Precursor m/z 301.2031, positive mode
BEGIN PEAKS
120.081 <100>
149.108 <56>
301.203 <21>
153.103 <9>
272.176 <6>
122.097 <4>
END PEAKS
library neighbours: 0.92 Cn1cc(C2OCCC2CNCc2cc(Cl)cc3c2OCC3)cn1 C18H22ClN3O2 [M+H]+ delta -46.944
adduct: [M+H]+
formula: C17H24N4O
smiles: c1[nH]ncc1C1OCCCC1CNC(C)c1cnccc1C
instrument: Bruker timsTOF Pro 2
collision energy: 20 eV
ccs: 171.4
